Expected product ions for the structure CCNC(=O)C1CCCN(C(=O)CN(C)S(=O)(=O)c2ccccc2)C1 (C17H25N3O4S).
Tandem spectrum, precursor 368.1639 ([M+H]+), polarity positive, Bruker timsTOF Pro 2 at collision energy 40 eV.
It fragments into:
[77.0385,0.53]
[112.0758,0.06]
[139.1235,0.18]
[141.0009,1.00]
[152.0712,0.13]
[157.1339,0.11]
[169.1339,0.17]
[184.0432,0.47]
